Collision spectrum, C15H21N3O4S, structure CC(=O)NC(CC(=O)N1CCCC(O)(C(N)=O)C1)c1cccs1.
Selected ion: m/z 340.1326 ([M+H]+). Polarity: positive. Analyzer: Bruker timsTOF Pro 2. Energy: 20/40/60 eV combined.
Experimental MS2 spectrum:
- over 30%: 109.011 / 137.006 / 145.098 / 281.096
- 5 to 30%: 100.076 / 112.022 / 126.056
- up to 5%: 127.087 / 143.083 / 154.033 / 196.043
